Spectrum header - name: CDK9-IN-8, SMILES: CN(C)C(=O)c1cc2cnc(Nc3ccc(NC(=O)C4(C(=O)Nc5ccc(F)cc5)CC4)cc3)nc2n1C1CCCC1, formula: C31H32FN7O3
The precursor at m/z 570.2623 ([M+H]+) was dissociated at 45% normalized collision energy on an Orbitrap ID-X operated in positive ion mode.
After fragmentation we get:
206.061[100] = C11H9FNO2+
346.094[81]
364.104[60]
252.088[59]
297.146[34] = C15H17N6O+
188.051[23] = C11H7FNO+
270.099[21]
318.099[19] = C17H12N5O2+
457.142[17] = C24H18FN6O3+
475.152[15] = C27H19N6O3+
72.044[15] = C3H6NO+
391.151[9] = C20H19N6O3+
120.044[7] = C7H6NO+
323.125[7] = C16H15N6O2+
365.208[6] = C20H25N6O+
278.068[5]
